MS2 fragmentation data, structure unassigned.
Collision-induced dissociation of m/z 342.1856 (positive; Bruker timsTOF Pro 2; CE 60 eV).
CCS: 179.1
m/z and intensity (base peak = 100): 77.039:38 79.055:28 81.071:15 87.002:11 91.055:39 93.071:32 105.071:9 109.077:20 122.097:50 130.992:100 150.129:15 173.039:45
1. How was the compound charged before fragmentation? [M+H]+
2. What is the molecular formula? C16H27N3O3S
3. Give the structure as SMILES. CC(C)n1cnc(S(=O)(=O)N2CCCC2C2CCCCC2O)c1
4. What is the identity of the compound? 2-(1-{[1-(propan-2-yl)-1H-imidazol-4-yl]sulfonyl}pyrrolidin-2-yl)cyclohexan-1-ol
